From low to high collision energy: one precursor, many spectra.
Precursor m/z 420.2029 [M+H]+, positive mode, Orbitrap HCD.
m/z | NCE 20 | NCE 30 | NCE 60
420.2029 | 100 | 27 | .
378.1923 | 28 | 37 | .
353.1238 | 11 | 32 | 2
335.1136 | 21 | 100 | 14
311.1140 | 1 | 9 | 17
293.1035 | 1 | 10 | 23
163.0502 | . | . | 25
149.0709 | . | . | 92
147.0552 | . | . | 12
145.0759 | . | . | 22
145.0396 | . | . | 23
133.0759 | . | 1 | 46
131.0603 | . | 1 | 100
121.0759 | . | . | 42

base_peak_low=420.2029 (C23H26N5O3+); base_peak_high=131.0603 (C8H7N2+)
Q: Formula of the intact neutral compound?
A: C23H25N5O3
Q: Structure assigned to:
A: N-(4-ACETAMIDOPHENYL)-2-[3-(PIPERIDINE-1-CARBONYL)-1H-INDAZOL-1-YL]ACETAMIDE
Q: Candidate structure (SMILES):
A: CC(=O)Nc1ccc(NC(=O)Cn2nc(C(=O)N3CCCCC3)c3ccccc32)cc1
